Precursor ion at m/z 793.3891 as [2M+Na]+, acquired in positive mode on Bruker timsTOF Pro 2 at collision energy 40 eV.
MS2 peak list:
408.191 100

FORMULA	C21H27N3O4
RDBE	10
